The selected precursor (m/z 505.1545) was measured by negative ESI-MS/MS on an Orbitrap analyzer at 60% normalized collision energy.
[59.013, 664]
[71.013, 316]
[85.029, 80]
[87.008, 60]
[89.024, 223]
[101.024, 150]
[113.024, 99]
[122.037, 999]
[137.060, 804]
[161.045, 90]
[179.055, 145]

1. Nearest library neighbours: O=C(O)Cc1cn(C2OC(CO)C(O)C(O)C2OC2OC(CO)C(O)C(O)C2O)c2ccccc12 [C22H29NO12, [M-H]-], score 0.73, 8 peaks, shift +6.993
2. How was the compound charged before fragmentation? [M-H]-
3. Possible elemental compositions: C13H26Cl2F6N10 (-1.1 ppm), C19H33Cl2F5O5 (-1.5 ppm), C12H27ClF4N8O7 (-1.9 ppm), C11H24F6N10O4S (+2.1 ppm), C21H30O14 (-3.5 ppm); 225 CHNOPSFCl formulas within 5 ppm
4. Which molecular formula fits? C21H30O14
5. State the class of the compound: Carbohydrates and carbohydrate conjugates
6. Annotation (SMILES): COc1cc(O)cc(C)c1C(=O)OC1C(CO)OC(OC2C(O)C(O)C(O)C(O)C2O)C(O)C1O
